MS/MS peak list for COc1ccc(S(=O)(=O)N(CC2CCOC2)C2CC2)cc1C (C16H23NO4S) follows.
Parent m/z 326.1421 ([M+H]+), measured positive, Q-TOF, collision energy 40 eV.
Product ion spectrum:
Dominant: m/z 91.055 [C7H7+],121.065 [C8H9O+],137.060,169.032 [C8H9O2S+]
Intermediate: m/z 77.039 [C6H5+],93.070 [C7H9+],96.081 [C6H10N+],106.042 [C7H6O+],112.076 [C6H10NO+],140.108 [C8H14NO+],185.028 [C8H9O3S+]
Minor: m/z 70.066 [C4H8N+],82.065 [C5H8N+],98.060 [C5H8NO+],105.034 [C7H5O+]
